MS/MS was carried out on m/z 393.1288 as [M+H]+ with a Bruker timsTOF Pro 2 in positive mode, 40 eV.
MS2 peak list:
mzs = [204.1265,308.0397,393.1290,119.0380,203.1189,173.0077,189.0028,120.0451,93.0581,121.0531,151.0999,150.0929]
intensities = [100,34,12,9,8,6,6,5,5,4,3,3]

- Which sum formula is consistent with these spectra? C19H21FN2O4S
- Compound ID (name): 2-fluoro-4-methoxy-N-[3-(piperidine-1-carbonyl)phenyl]benzene-1-sulfonamide
- Top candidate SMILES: COc1ccc(S(=O)(=O)Nc2cccc(C(=O)N3CCCCC3)c2)c(F)c1
